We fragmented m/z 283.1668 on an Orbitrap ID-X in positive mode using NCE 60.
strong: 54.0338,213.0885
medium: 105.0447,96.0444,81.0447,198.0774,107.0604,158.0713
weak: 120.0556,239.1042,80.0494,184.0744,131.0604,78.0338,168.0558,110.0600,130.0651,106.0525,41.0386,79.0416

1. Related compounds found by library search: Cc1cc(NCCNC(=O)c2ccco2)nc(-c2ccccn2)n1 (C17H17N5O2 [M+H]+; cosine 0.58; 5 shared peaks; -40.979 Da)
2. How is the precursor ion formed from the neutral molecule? [M+H]+
3. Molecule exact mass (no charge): 282.1593
4. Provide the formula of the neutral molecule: C15H18N6
5. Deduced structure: CCC(CC)Nc1ccc2nnc(-c3ccccn3)n2n1
